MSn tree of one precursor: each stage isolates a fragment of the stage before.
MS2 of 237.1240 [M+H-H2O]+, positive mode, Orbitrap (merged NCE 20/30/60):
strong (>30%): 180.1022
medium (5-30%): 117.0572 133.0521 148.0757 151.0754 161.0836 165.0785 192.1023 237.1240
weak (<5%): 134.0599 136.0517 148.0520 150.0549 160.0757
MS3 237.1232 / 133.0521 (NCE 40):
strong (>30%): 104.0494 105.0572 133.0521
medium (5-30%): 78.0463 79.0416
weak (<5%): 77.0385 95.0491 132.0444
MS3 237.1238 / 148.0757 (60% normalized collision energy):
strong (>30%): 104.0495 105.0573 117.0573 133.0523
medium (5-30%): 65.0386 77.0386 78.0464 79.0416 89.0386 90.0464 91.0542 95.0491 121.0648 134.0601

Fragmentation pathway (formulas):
C12H17N2O3+, minus C4H10NO2 gives C8H7NO+
C12H17N2O3+, minus C3H7NO2 gives C9H10NO+
formula	C12H18N2O4
class	Benzenoids > Benzene and substituted derivatives > Methoxybenzenes
smiles	COc1ccc(OC)c(C(O)CNC(=O)CN)c1
name	midodrine
